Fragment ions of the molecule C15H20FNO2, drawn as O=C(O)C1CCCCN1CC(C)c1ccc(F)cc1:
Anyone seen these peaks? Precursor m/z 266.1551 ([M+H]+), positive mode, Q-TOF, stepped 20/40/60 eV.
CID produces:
[Masse 83.0301, Int. 73 | Masse 84.0817, Int. 45 C5H10N+ | Masse 109.0458, Int. 999 C7H6F+ | Masse 130.0869, Int. 53 C6H12NO2+ | Masse 137.0768, Int. 205 C9H10F+ | Masse 220.1505, Int. 45 C14H19FN+ | Masse 266.1556, Int. 401 C15H21FNO2+]
